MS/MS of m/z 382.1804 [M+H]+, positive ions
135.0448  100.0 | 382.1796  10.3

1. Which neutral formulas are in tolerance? C10H27Cl2F2N9 (-0.9 ppm), C18H27N3O4S (+2.4 ppm), C17H30F2NO2PS (+7.4 ppm), C10H26ClF2N7O4 (+7.4 ppm), C18H24FN3O5 (+8.2 ppm); 71 CHNOPSFCl formulas within 10 ppm
2. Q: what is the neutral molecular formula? C18H27N3O4S
3. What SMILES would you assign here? COc1ccc(C(=O)N2CCN(S(=O)(=O)N3CCC(C)CC3)CC2)cc1
4. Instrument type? Bruker timsTOF Pro 2
5. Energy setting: 20 eV
6. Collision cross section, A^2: 192.3
